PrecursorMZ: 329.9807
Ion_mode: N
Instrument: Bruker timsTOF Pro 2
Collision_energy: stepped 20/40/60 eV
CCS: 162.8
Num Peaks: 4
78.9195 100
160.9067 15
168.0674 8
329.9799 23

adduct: [M-H]-
neutral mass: 330.9878
formula: C12H14BrNO3S
smiles: CC1CCCN(C(=O)c2sccc2Br)C1C(=O)O
